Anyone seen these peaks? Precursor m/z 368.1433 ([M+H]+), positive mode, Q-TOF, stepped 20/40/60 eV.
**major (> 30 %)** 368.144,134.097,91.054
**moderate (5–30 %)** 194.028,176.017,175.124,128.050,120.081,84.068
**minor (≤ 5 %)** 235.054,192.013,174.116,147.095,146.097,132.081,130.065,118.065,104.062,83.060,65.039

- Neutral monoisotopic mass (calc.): 367.1354
- State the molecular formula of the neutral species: C20H21N3O2S
- Interpret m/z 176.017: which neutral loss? C11H16N2O
- Structure, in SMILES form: O=S(=O)(c1cccc2cccnc12)N1CCN(Cc2ccccc2)CC1
